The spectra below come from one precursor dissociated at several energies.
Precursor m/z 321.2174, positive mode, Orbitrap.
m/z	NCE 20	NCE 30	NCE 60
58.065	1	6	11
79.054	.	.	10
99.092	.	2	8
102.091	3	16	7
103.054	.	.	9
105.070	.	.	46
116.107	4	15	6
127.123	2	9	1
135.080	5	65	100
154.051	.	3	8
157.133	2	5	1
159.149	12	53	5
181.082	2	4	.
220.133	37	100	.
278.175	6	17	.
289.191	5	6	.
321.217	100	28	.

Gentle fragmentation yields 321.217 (C18H29N2O3+) as the main ion, while stronger fragmentation makes 135.080 (C9H11O+) the main ion.
1. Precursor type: [M+H]+
2. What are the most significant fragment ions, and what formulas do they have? 278.175 C16H24NO3+, 220.133 C13H18NO2+, 159.149 C8H19N2O+, 135.080 C9H11O+, 116.107 C6H14NO+, 105.070 C8H9+, 102.091 C5H12NO+, 79.054 C6H7+
3. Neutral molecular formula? C18H28N2O3
4. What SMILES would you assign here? COCCN1CCCN(C(=O)C(C)c2cccc(OC)c2)CC1
